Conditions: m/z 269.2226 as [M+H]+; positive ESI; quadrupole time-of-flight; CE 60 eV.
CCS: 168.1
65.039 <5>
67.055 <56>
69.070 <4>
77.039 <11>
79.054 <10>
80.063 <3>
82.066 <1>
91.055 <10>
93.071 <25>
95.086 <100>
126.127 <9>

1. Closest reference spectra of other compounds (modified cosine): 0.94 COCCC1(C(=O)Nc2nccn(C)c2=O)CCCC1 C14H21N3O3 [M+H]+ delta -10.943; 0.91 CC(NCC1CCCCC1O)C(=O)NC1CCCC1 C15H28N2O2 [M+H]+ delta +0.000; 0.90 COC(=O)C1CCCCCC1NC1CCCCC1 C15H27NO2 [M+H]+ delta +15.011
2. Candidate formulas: C15H28N2O2 (+0.9 ppm), C8H25FN8O (+6.7 ppm)
3. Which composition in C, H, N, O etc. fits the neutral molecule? C15H28N2O2
4. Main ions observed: 126.127 C8H16N+; 95.086 C7H11+; 93.071 C7H9+; 79.054 C6H7+; 67.055 C5H7+
5. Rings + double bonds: 3
6. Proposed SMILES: CC(NC(=O)N(C)CC1CCCCC1O)C1CCC1
